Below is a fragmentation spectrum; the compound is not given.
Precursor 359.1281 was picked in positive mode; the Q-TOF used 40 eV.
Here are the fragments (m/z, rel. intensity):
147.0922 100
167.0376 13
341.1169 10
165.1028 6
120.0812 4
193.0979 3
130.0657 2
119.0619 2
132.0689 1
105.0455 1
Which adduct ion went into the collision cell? [M+H]+
What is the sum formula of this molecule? C18H19ClN4O2
Proposed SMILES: CC(=O)Nc1ccc(NC(=O)c2cc(N3CCCC3)ccn2)cc1Cl
Identify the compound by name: N-(3-chloro-4-acetamidophenyl)-4-(pyrrolidin-1-yl)pyridine-2-carboxamide
